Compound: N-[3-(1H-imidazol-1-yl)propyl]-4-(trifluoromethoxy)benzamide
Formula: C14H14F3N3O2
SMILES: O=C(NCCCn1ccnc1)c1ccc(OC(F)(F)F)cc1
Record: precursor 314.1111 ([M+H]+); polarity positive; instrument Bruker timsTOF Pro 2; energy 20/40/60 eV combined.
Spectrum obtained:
[
189.017 <100>
246.075 <76>
95.030 <12>
314.111 <10>
161.022 <8>
]
CCS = 173.7
